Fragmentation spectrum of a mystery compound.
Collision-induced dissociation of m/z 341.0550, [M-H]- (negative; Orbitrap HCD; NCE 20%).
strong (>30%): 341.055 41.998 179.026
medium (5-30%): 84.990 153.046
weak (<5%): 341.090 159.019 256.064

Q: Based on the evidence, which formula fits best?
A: C15H10F4N2O3
Q: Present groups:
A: amide, benzene ring, trifluoromethyl, aryl fluoride
Q: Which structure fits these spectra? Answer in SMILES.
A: NC(=O)c1cc(NC(=O)c2ccccc2OC(F)(F)F)ccc1F
